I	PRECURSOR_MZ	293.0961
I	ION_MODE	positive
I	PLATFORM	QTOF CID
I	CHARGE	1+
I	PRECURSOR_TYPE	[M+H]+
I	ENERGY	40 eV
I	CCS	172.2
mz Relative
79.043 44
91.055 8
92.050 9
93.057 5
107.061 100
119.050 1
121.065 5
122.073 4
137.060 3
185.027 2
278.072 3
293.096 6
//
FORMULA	C14H16N2O3S
GROUPS	methoxy, sulfonamide, benzene ring, pyridine
SMILES	COc1ccc(S(=O)(=O)NCc2cccnc2)cc1C
NAME	4-methoxy-3-methyl-N-[(pyridin-3-yl)methyl]benzene-1-sulfonamide
